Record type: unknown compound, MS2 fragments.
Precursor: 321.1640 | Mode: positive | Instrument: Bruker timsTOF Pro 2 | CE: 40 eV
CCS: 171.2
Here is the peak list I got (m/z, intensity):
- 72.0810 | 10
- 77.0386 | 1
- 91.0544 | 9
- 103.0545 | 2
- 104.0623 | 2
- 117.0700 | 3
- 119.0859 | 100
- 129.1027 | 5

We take [M+H]+, so the intact neutral weighs 321.1640 - 1.0073 = 320.1567 Da.
35 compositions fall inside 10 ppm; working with C17H24N2O2S (+2.7 ppm; RDBE 7).
Key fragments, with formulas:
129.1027 C6H13N2O+, loss of C11H12OS
119.0859 C9H11+, loss of C8H14N2O2S
117.0700 C9H9+, loss of C8H16N2O2S
91.0544 C7H7+, loss of C10H18N2O2S; benzyl/tropylium
72.0810 C4H10N+, loss of C13H15NO2S
Fragment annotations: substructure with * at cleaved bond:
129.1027 *NCC(=O)N1CCCC1
119.0859 *Cc1cc(C)ccc1C
117.0700 *Cc1cc(C)ccc1C
72.0810 *N1CCCC1
The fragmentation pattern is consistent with Cc1ccc(C)c(CSCC(=O)NCC(=O)N2CCCC2)c1, formula C17H24N2O2S.
